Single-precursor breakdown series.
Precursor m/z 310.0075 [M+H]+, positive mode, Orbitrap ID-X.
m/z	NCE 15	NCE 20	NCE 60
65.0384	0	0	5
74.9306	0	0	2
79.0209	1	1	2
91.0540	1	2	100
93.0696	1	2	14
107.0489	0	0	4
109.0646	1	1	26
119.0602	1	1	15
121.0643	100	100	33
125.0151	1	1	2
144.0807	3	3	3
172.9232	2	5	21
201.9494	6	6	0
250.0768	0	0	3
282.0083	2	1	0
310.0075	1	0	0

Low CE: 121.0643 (C8H9O+) most intense. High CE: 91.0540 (C7H7+) most intense.
fragments	172.9232 C5H2BrO2+, 121.0643 C8H9O+, 109.0646 C7H9O+, 93.0696 C7H9+, 91.0540 C7H7+
formula	C13H12BrNO3
smiles	COc1ccccc1CNC(=O)c1ccc(Br)o1
